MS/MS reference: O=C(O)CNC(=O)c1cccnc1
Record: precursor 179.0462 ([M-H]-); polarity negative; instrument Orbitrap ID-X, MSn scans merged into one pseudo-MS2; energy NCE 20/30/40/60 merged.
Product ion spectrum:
[44.998,12.6] / [78.035,14.5] / [133.040,14.9] / [135.056,100.0] / [179.045,30.2]
